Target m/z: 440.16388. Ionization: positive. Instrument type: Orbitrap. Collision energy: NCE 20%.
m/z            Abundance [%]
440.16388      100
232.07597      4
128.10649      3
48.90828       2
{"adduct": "[M+H]+", "formula": "C23H25N3O4S", "fragments": "232.07597 C16H10NO+", "smiles": "c12ccc(S(=O)(=O)NCCCN3CCOCC3)cc1Cc1c-2[nH]c(=O)c2ccccc12"}
